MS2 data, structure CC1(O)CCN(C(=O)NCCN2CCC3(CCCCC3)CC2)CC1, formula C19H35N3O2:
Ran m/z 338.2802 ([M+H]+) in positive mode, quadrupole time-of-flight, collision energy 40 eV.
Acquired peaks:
223.181 [100]
185.129 [92]
99.056 [19]
167.119 [12]
180.176 [4]
338.281 [3]
CCS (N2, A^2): 191.1
